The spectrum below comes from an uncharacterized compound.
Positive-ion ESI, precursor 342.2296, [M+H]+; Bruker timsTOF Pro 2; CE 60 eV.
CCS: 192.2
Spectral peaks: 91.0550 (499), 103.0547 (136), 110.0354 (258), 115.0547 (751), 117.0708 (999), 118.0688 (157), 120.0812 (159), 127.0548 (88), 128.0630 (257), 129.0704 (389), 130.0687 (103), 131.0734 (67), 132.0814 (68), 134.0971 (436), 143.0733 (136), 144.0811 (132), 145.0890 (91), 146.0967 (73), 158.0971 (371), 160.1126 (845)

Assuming [M+H]+, subtracting the adduct gives 342.2296 - 1.0073 = 341.2223 Da for the neutral.
Note: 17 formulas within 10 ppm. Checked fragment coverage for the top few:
C16H28FN5O2 -1.1 ppm, 67%
C19H27N5O +2.2 ppm, 96%
C17H32N3O2P -2.6 ppm, 67%
C16H31N5OS -7.6 ppm, 65%
On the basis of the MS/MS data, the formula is C19H27N5O (+2.2 ppm; 9 rings and double bonds).
Annotated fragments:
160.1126 C11H14N+, loss of C8H14N4O
158.0971 C11H12N+, loss of C8H16N4O
134.0971 C9H12N+, loss of C10H16N4O
129.0704 C10H9+, loss of C9H19N5O
117.0708 C9H9+, loss of C10H19N5O
115.0547 C9H7+, loss of C10H21N5O
91.0550 C7H7+, loss of C12H21N5O; benzyl/tropylium
Candidate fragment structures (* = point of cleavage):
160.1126 *C1CCN(C)C1c1ccccc1
158.0971 *C1CCN(C)C1c1ccccc1
134.0971 *CN(C)C(*)c1ccccc1
91.0550 *C(*)c1ccccc1
Best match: CN1CCC(NC(=O)Nc2cnn(C(C)(C)C)c2)C1c1ccccc1 [C19H27N5O]
Stereochemical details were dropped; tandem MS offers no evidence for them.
